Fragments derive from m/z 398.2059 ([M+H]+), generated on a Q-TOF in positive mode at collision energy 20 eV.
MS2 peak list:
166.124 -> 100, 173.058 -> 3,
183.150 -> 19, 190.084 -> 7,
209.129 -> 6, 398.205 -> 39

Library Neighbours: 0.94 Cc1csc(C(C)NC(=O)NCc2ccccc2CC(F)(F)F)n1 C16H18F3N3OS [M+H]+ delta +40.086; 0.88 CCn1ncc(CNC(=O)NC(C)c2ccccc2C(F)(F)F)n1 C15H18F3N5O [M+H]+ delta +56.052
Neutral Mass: 397.1977
Candidate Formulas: C12H28ClF4N7O (+1.6 ppm), C11H28F4N7O2P (+2.0 ppm), C20H26F3N3O2 (+2.3 ppm), C26H24FN3 (+8.1 ppm); 73 CHNOPSFCl formulas within 10 ppm
Formula: C20H26F3N3O2
Smiles: O=C(NCc1ccccc1CC(F)(F)F)NC1CCCC(N2CCCC2=O)C1
